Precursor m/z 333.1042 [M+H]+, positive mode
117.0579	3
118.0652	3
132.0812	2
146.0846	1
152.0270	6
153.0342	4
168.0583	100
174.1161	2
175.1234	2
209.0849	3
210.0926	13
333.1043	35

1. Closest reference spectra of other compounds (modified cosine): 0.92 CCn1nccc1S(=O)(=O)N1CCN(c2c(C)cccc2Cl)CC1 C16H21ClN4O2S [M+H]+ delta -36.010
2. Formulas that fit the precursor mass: C9H18F2N4O5S (+1.0 ppm), C14H21ClN2O3S (+2.4 ppm), C13H18F2N4S2 (+8.5 ppm); 83 CHNOPSFCl formulas within 10 ppm
3. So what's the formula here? C14H21ClN2O3S
4. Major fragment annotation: 168.0583 C9H11ClN+, 152.0270 C8H7ClN+, 117.0579 C8H7N+
5. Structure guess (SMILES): COCCS(=O)(=O)N1CCN(c2c(C)cccc2Cl)CC1
6. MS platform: Bruker timsTOF Pro 2
7. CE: stepped 20/40/60 eV
8. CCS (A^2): 169.5
